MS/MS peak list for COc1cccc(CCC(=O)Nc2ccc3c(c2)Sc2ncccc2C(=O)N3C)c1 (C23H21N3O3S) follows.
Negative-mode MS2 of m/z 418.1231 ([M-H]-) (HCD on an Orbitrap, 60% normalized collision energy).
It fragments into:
(41.998,0.38), (44.998,0.24), (56.980,0.14), (81.975,0.12), (182.048,0.25), (197.071,0.28), (201.012,0.10), (207.043,0.34), (222.066,1.00), (240.023,0.09), (241.030,0.76), (255.046,0.12), (256.054,0.74), (268.018,0.19).
